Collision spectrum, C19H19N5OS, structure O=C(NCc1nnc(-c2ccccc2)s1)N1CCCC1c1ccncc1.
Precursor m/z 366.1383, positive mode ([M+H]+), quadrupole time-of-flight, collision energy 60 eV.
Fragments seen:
strong (>30%): 117.058 121.011 130.066
medium (5-30%): 80.050 103.054 132.081 147.092 175.033
weak (<5%): 70.065 115.054 119.072
Ion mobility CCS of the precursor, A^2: 185.5
